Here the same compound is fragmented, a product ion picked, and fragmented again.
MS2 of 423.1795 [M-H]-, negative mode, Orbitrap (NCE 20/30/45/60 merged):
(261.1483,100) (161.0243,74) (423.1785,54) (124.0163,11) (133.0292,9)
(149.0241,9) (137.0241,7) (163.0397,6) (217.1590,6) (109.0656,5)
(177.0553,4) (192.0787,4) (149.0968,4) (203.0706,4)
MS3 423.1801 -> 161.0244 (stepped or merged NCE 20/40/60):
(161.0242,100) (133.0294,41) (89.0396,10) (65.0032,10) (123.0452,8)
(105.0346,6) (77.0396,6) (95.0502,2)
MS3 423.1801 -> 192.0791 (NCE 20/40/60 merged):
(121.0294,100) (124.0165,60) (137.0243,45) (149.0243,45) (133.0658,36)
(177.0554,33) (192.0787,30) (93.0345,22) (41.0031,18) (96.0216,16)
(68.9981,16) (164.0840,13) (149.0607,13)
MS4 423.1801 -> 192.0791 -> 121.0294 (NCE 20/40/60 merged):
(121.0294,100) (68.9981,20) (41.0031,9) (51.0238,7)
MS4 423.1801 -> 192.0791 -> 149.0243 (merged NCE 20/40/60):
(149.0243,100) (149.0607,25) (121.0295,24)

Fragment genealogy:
C25H27O6- -(C16H22O3)-> C9H5O3-
C25H27O6- -(C14H15O3)-> C11H12O3- -(C4H7O)-> C7H5O2-
C25H27O6- -(C14H15O3)-> C11H12O3- -(C3H7)-> C8H5O3-
Identify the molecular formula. C25H28O6
Biosynthetic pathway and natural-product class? Shikimates and Phenylpropanoids; Isoflavonoids
Proposed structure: CC(C)=CCc1c(O)c(CC=C(C)C)c2c(c1O)C(=O)C(c1ccc(O)cc1O)CO2
What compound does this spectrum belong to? Orientanol E
Producing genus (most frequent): Erythrina
